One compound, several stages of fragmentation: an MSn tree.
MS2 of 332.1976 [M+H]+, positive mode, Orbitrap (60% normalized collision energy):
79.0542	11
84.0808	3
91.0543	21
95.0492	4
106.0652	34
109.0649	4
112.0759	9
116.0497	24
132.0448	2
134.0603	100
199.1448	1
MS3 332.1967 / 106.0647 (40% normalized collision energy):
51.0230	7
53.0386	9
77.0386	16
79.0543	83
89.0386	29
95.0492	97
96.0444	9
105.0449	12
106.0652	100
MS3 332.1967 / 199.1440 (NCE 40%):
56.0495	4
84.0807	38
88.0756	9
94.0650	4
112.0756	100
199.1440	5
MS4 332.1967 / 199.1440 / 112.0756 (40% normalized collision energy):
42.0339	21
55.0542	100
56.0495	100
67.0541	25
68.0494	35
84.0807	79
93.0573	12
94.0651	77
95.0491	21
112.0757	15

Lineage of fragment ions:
C18H26N3O3+, minus C11H18N2O3 gives C7H8N+
C18H26N3O3+, minus C8H7NO gives C10H19N2O2+, minus C4H9NO gives C6H10NO+
{"formula": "C18H25N3O3", "smiles": "CNc1ccccc1C(=O)N1CCC(C(=O)N2CCOCC2)CC1"}
